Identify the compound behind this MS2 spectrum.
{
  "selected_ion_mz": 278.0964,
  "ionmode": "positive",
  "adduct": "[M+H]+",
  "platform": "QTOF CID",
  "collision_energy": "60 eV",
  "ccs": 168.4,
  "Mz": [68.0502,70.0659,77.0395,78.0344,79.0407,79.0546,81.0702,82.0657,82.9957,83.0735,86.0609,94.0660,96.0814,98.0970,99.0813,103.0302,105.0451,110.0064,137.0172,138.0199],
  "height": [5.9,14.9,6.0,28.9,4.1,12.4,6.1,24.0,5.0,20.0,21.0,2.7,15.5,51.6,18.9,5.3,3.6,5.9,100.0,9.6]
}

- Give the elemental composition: C13H15N3O2S
- Give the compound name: 2-methyl-1-{[1,3]thiazolo[4,5-c]pyridine-2-carbonyl}piperidin-3-ol
- Structure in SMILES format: CC1C(O)CCCN1C(=O)c1nc2cnccc2s1
